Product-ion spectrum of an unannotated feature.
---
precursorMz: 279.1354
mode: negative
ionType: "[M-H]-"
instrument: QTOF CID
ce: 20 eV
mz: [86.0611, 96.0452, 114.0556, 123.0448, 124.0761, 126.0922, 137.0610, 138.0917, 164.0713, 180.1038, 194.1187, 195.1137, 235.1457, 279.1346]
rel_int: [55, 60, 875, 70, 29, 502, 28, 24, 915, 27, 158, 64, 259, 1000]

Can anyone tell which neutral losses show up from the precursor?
CO2 (carbon dioxide) to 235.1457
Give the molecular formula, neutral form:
C14H20N2O4
Name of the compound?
2-{N-cyclopropyl-2-[(3,5-dimethyl-1,2-oxazol-4-yl)methyl]propanamido}acetic acid
SMILES:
Cc1noc(C)c1CC(C)C(=O)N(CC(=O)O)C1CC1
